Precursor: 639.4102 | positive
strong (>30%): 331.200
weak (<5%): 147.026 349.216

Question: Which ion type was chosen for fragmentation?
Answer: [2M+Na]+
Question: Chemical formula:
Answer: C17H28N2O3
Question: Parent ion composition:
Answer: C34H56N4NaO6+
Question: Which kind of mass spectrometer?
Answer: Bruker timsTOF Pro 2
Question: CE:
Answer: 60 eV
Question: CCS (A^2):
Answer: 239.4
